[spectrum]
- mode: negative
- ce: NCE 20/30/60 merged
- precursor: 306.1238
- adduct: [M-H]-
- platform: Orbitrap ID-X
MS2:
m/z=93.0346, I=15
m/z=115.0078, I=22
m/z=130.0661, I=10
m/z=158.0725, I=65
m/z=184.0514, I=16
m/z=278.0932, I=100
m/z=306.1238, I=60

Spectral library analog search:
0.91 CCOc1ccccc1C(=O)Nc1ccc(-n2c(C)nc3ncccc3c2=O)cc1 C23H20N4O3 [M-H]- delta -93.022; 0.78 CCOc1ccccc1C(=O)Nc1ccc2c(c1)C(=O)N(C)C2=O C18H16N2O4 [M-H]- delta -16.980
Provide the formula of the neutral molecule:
C18H17N3O2
Top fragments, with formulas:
278.0932 C16H12N3O2-; 184.0514 C10H6N3O-; 158.0725 C9H8N3-; 93.0346 C6H5O-
Which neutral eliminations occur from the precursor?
C2H4 (ethylene) to 278.0932
Which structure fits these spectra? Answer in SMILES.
CCOc1ccccc1C(=O)Nc1ccc(-c2ccn[nH]2)cc1
